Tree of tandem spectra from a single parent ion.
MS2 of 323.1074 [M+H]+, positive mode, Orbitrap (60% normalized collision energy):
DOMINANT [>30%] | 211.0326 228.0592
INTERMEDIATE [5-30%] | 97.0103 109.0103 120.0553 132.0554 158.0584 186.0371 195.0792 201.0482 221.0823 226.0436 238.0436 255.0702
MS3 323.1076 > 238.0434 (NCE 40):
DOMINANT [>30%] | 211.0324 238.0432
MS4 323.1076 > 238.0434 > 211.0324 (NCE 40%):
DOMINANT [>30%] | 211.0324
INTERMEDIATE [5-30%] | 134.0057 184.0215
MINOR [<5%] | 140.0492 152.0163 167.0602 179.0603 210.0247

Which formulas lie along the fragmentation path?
C16H15N6S+ -(C3H7N3)-> C13H8N3S+ -(CHN)-> C12H7N2S+
- Molecular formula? C16H14N6S
- Compound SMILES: c1cnc2ncnc(NCC(c3ccsc3)n3cccn3)c2c1
